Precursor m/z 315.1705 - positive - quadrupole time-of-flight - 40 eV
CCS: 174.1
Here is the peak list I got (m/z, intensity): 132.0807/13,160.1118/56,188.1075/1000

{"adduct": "[M+H-NH3]+", "formula": "C18H25N3O3", "rdbe": "8", "groups": "amide; methoxy; aniline nitrogen; benzene ring; piperidine; pyrrolidine", "smiles": "COC1CC(C(N)=O)N(C(=O)c2ccc(N3CCCCC3)cc2)C1", "name": "(2S,4S)-4-methoxy-1-[4-(piperidin-1-yl)benzoyl]pyrrolidine-2-carboxamide"}
